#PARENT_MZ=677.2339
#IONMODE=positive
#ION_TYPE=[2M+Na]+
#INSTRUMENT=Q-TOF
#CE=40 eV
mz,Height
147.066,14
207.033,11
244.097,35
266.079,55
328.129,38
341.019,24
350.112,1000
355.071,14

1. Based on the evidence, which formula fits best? C17H17N3O4
2. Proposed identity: 3-[2-(5-methyl-1,2,4-oxadiazol-3-yl)pyrrolidine-1-carbonyl]-3,4-dihydro-1H-2-benzopyran-1-one
3. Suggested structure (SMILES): Cc1nc(C2CCCN2C(=O)C2Cc3ccccc3C(=O)O2)no1
